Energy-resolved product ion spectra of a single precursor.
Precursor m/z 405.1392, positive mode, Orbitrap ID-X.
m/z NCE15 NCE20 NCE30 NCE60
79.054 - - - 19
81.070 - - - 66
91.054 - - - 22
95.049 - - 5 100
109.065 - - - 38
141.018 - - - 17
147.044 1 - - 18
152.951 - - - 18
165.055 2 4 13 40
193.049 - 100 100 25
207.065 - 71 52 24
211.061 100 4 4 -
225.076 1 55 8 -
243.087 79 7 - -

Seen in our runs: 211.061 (C10H11O5+) tops the low-energy scan, 95.049 (C6H7O+) tops the high-energy scan.
What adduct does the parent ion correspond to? [M+H]+. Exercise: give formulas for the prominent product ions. 243.087 C11H15O6+; 225.076 C11H13O5+; 211.061 C10H11O5+; 207.065 C11H11O4+; 193.049 C10H9O4+; 165.055 C9H9O3+; 147.044 C9H7O2+; 141.018 C6H5O4+. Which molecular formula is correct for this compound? C17H24O11. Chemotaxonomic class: Terpene glycosides. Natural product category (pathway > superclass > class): Terpenoids > Monoterpenoids. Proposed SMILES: C1(C(=O)OC)=COC(OC2OC(CO)C(O)C(O)C2O)C2C(C)CC(=O)C12O. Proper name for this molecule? Hastatoside. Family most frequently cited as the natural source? Verbenaceae.
